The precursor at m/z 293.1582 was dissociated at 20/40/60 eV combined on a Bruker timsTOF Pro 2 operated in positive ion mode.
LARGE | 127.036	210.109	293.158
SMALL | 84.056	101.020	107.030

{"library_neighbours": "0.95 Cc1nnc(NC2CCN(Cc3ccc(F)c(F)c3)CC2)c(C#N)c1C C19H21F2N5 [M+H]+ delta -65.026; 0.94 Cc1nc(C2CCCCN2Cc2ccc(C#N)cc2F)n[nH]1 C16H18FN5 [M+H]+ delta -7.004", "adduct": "[M+H]+", "formula": "C15H18F2N4", "fragments": "210.109 C12H14F2N+; 127.036 C7H5F2+; 84.056 C3H6N3+", "smiles": "Cc1nc(C2CCCCN2Cc2cccc(F)c2F)n[nH]1"}
